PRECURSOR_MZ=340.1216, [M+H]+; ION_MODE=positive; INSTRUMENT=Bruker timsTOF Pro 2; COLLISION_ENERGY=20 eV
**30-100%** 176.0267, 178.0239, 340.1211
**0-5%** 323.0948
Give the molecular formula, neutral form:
C19H18ClN3O
Write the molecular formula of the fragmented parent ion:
C19H19ClN3O+
Q: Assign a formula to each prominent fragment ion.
323.0948 C19H16ClN2O+; 176.0267 C10H7ClN+
Calculate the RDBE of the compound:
12
Report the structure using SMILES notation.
NC(=O)c1cccc(CCNCc2ccc(Cl)c3cccnc23)c1
